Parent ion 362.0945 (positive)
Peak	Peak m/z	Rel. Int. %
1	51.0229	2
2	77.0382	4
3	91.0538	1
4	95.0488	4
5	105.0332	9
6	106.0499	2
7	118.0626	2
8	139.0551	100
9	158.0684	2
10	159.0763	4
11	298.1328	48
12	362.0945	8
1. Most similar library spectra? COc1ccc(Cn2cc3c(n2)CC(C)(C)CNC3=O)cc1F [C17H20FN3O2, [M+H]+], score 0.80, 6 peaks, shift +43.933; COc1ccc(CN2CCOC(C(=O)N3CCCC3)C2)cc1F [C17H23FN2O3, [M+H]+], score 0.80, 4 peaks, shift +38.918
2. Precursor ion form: [M+Na]+
3. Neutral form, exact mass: 339.1053
4. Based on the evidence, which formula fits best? C15H18FN3O3S
5. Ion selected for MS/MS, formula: C15H18FN3NaO3S+
6. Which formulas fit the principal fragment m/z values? 105.0332 C7H5O+, 77.0382 C6H5+
7. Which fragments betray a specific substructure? 77.0382 = phenyl
8. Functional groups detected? sulfone, methoxy, benzene ring, aryl fluoride
9. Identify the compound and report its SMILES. COc1ccc(CS(=O)(=O)c2nnc3n2CCCCC3)cc1F
10. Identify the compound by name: 3-[(3-fluoro-4-methoxyphenyl)methanesulfonyl]-5H,6H,7H,8H,9H-[1,2,4]triazolo[4,3-a]azepine
11. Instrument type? Orbitrap ID-X
12. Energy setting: stepped or merged NCE 20/30/60
